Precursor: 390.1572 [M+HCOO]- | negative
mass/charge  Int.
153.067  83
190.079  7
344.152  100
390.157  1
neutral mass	345.1601
candidate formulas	C13H29Cl2N3O3 (+1.2 ppm), C17H20FN5O2 (-3.2 ppm), C11H27N3O7S (+5.9 ppm), C12H26ClF2N5S (+7.1 ppm); 48 CHNOPSFCl formulas within 10 ppm
formula	C17H20FN5O2
fragments	344.152 C17H19FN5O2-; 190.079 C10H9FN3-; 153.067 C7H9N2O2-
smiles	Cc1c(NC(=O)NCCC2CNC(=O)C2)cnn1-c1ccc(F)cc1
name	3-[1-(4-fluorophenyl)-5-methyl-1H-pyrazol-4-yl]-1-[2-(5-oxopyrrolidin-3-yl)ethyl]urea
instrument	Bruker timsTOF Pro 2
collision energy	20 eV
ccs	199.8
